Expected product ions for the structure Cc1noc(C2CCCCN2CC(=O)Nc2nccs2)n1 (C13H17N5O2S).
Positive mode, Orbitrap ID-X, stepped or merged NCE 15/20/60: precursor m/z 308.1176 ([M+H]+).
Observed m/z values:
224.0852	100	C10H14N3OS+
124.0753	53	C7H10NO+
96.0804	36	C6H10N+
69.0695	8	C5H9+
308.1179	6	C13H18N5O2S+
